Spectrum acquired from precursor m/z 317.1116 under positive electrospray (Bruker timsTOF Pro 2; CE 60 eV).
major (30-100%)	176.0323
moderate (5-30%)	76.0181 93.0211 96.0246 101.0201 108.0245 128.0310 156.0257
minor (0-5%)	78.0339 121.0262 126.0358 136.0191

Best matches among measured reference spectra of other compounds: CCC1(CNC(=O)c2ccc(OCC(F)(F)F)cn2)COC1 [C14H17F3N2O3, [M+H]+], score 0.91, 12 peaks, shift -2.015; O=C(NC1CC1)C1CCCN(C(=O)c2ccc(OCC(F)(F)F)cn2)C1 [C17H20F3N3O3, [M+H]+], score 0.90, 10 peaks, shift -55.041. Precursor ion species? [M+H]+. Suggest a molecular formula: C14H15F3N2O3. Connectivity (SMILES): O=C(c1ccc(OCC(F)(F)F)cn1)N1CC(O)C2(CC2)C1.
